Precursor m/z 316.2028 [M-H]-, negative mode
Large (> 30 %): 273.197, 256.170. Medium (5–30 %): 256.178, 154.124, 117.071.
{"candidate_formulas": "C8H25F2N9O2 (+0.5 ppm), C18H27N3O2 (-0.8 ppm), C16H26F3N3 (+6.9 ppm), C14H23N9 (+7.7 ppm); 11 CHNOPSFCl formulas within 10 ppm", "formula": "C18H27N3O2", "fragments": "273.197 C17H25N2O-, 256.170 C17H22NO-, 154.124 C9H16NO-, 117.071 C9H9-", "neutral_losses": "CHNO (isocyanic acid) to 273.197", "smiles": "Cc1cccc(C(CC(=O)NC2CCCCCC2)NC(N)=O)c1", "instrument": "Bruker timsTOF Pro 2", "collision_energy": "stepped 20/40 eV", "ccs": "183.1"}
